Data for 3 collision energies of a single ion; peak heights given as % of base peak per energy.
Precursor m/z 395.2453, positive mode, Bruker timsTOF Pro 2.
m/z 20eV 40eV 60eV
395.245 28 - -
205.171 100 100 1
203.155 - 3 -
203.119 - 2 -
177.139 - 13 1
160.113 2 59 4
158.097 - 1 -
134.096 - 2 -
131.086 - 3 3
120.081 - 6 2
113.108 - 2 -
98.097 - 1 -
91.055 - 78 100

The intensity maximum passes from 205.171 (C13H21N2+) at low energy to 91.055 (C7H7+) at high energy.
Q: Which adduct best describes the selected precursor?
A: [M+H]+
Q: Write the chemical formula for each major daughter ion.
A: 205.171 C13H21N2+; 177.139 C11H17N2+; 160.113 C11H14N+; 91.055 C7H7+
Q: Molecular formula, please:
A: C23H30N4O2
Q: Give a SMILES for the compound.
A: CCN(C(=O)NCCc1cccc(C(N)=O)c1)C1CCN(Cc2ccccc2)C1
